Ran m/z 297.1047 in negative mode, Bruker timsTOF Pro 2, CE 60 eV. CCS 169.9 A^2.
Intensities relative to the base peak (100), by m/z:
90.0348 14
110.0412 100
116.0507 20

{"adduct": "[M-H]-", "neutral_mass": "298.1118", "formula": "C17H15FN2O2", "precursor_ion": "C17H14FN2O2-", "fragments": "116.0507 C8H6N-; 110.0412 C6H5FN-; 90.0348 C6H4N-", "smiles": "CC(=O)N1c2ccccc2CC1C(=O)Nc1ccc(F)cc1"}
